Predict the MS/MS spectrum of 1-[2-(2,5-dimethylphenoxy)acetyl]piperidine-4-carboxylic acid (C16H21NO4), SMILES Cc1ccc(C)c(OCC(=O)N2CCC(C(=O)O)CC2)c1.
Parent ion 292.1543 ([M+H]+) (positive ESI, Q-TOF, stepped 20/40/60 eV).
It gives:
  82.066: 25 <C5H8N+>
  105.071: 15 <C8H9+>
  114.056: 11 <C5H8NO2+>
  126.092: 17 <C7H12NO+>
  128.072: 49 <C6H10NO2+>
  130.087: 12 <C6H12NO2+>
  135.082: 31 <C9H11O+>
  142.087: 27 <C7H12NO2+>
  163.076: 11 <C10H11O2+>
  170.082: 8 <C8H12NO3+>
  171.089: 10 <C8H13NO3+>
  292.155: 100 <C16H22NO4+>
CCS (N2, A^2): 173.8
